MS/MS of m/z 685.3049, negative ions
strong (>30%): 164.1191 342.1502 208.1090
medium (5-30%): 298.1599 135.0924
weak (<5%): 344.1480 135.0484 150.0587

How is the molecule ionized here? [2M-H]-. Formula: C15H25N3O4S. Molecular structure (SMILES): C(=O)(O)c1[nH]c(C2CCN(S(=O)(=O)CCC(C)C)CC2)nc1C. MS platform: Bruker timsTOF Pro 2. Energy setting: 60 eV. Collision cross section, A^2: 260.9.
